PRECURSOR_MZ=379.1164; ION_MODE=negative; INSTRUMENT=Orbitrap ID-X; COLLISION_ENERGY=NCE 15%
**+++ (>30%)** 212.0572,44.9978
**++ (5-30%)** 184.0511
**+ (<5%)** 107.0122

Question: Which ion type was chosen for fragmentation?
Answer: [M+HCOO]-
Question: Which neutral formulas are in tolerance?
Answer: C17H14N6O2 (+1.1 ppm), C16H24ClFO2S (+3.7 ppm), C12H24ClFO7 (-3.8 ppm); 40 CHNOPSFCl formulas within 5 ppm
Question: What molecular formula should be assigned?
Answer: C17H14N6O2
Question: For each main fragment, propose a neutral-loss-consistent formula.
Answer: 212.0572 C10H6N5O-
Question: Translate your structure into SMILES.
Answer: O=c1c2nnn(-c3ccccc3)c2ncn1Cc1cnoc1C1CC1
